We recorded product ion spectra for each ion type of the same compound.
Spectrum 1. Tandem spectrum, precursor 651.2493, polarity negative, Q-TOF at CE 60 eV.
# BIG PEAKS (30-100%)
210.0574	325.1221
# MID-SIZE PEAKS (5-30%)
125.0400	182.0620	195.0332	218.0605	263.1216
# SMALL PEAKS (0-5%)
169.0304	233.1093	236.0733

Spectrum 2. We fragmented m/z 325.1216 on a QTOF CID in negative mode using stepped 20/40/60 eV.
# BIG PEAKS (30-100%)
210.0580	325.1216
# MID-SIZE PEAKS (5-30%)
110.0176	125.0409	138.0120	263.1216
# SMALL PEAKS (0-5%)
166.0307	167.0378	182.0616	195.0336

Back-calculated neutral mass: 326.1283 from 651.2493 as [2M-H]-; 326.1289 from 325.1216 as [M-H]-.
FORMULA	C15H19FN2O5
FRAGMENTS	from the [2M-H]- precursor, 236.0733 C12H11FNO3-; 233.1093 C13H14FN2O-; 210.0574 C10H9FNO3-; 182.0620 C9H9FNO2-
SMILES	C1C(N(C)CC(=O)O)C(O)CN1C(=O)c1ccc(OC)c(F)c1
